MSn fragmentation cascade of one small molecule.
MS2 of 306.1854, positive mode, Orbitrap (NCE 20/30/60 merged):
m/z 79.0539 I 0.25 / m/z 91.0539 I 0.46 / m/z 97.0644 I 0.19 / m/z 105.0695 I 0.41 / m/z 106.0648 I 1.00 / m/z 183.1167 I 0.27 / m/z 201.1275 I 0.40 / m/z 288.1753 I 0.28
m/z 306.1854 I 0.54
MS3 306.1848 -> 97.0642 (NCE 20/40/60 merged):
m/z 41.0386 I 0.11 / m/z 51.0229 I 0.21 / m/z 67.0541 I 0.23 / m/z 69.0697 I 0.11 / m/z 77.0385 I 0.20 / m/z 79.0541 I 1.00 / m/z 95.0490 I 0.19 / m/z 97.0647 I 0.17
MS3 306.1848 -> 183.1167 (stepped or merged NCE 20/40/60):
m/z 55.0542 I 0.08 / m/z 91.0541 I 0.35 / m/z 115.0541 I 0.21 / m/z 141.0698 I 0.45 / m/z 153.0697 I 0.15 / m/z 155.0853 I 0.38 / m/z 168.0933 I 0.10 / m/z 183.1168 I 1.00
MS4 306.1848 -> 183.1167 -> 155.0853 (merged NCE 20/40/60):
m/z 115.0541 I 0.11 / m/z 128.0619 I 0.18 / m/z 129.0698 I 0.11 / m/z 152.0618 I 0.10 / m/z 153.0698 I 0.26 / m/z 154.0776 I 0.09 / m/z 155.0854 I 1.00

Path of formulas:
C21H24NO+ -(C15H15N)-> C6H9O+
C21H24NO+ -(C7H9NO)-> C14H15+ -(C2H4)-> C12H11+
Which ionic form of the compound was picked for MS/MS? [M+H]+. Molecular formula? C21H23NO. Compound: 7a-methyl-1,3-diphenyloctahydro-4H-isoindol-4-one. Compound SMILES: CC12CCCC(=O)C1C(c1ccccc1)NC2c1ccccc1.
